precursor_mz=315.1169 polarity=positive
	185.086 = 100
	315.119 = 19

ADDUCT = [M+H]+
FORMULA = C10H18N8S2
GROUPS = thioether
SMILES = Cc1nnc(SCCCCSc2nnc(C)n2N)n1N
INSTRUMENT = Orbitrap ID-X
COLLISION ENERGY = NCE 30
